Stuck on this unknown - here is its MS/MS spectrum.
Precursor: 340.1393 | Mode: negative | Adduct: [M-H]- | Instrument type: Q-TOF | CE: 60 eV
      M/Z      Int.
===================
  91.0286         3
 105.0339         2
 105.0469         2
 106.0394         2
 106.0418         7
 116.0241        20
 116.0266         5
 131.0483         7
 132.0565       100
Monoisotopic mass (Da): 341.1463
Suggest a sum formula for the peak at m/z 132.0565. C7H6N3-
Which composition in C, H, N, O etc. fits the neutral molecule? C15H18F3N5O
Which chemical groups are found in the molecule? amide, primary amine, piperidine, pyrimidine, trifluoromethyl
Propose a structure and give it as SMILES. FC(F)(F)C1CCN(C(=O)c2nc(C)nc3[nH]ccc23)CC1CN
